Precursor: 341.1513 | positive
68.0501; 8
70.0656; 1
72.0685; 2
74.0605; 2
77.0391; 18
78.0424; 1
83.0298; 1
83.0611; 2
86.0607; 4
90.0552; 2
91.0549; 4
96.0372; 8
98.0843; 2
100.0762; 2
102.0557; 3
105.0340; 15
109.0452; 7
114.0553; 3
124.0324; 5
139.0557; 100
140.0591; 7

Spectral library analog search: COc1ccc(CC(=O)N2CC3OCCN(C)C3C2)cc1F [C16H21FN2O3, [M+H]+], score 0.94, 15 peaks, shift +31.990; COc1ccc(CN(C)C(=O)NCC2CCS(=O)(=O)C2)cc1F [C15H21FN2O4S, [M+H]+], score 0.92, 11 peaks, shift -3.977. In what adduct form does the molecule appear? [M+H]+. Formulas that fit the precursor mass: C16H21FN2O5 (+1.7 ppm), C12H26ClN4O3P (+2.7 ppm), C14H20F4N2O3 (+8.9 ppm), C14H29ClN2OS2 (+8.9 ppm), C12H17FN8O3 (+9.6 ppm); 61 CHNOPSFCl formulas within 10 ppm. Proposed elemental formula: C16H21FN2O5. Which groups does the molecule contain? carboxylic acid, amide, alcohol, methoxy, tertiary amine, benzene ring, pyrrolidine. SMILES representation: COc1ccc(CC(=O)N2CC(O)C(N(C)CC(=O)O)C2)cc1F. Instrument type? Bruker timsTOF Pro 2. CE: 60 eV. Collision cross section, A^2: 177.6.
